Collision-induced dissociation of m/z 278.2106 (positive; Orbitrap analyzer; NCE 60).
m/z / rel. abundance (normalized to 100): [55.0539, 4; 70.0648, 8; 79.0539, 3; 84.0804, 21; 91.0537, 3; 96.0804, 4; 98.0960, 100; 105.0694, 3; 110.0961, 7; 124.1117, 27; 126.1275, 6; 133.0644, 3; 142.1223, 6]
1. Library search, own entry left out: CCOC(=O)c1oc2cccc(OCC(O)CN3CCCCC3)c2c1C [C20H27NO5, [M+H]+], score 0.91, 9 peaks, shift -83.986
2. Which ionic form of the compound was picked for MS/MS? [M+H]+
3. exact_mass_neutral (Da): 277.2042
4. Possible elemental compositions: C12H28ClN5 (0.0 ppm), C10H24FN7O (+2.5 ppm), C17H27NO2 (-3.1 ppm)
5. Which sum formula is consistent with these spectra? C17H27NO2
6. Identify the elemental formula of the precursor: C17H28NO2+
7. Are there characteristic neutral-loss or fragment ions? 91.0537 = benzyl/tropylium, 84.0804 = tetrahydropyridinium (piperidine type)
8. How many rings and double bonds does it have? 5
9. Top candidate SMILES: CCCc1ccc(OCC(O)CN2CCCCC2)cc1
